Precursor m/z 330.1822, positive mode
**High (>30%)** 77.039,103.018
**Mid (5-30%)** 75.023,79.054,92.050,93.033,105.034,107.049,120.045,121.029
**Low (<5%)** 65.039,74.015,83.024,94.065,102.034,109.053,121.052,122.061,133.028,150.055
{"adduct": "[M+H]+", "candidate_formulas": "C10H25ClFN7O2 (+2.1 ppm), C18H23N3O3 (+3.0 ppm), C16H25F2N3S (+3.6 ppm), C9H28N7O2PS (-4.1 ppm); 34 CHNOPSFCl formulas within 10 ppm", "formula": "C18H23N3O3", "diagnostic_ions": "105.034 = benzoyl; 77.039 = phenyl", "smiles": "CC(C)c1noc(COc2ccc(C(=O)NC3CCCC3)cc2)n1", "name": "N-cyclopentyl-4-{[3-(propan-2-yl)-1,2,4-oxadiazol-5-yl]methoxy}benzamide", "instrument": "Bruker timsTOF Pro 2", "collision_energy": "60 eV", "ccs": "191.8"}
